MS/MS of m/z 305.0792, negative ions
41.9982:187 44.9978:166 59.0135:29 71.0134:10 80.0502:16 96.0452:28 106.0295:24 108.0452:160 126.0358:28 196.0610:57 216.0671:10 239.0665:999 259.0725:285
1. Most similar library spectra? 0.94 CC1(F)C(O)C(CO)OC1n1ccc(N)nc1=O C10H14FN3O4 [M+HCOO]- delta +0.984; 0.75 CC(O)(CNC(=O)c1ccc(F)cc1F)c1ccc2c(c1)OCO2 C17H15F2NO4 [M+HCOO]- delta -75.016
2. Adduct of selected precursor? [M+HCOO]-
3. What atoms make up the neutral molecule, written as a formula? C10H13FN2O5
4. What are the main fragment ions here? 259.0725 C10H12FN2O5-; 239.0665 C10H11N2O5-; 196.0610 C9H10NO4-; 41.9982 CNO-
5. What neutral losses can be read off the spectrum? CH2O2 (formic acid from the adduct) to 259.0725
6. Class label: Pyrimidine 2-deoxyribonucleosides
7. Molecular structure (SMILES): CC1(F)C(O)C(CO)OC1n1ccc(=O)[nH]c1=O
8. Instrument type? Orbitrap ID-X
9. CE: merged NCE 15/20/60
